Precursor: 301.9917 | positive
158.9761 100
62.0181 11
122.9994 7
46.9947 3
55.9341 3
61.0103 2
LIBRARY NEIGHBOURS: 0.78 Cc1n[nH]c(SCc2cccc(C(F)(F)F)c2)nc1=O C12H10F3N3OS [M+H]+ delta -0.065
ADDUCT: [M+H]+
FORMULA: C11H9Cl2N3OS
FRAGMENTS: 158.9761 C7H5Cl2+, 122.9994 C7H4Cl+, 46.9947 CH3S+
SMILES: Cc1n[nH]c(SCc2ccc(Cl)cc2Cl)nc1=O
INSTRUMENT: Orbitrap ID-X
COLLISION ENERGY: 60% (normalized)
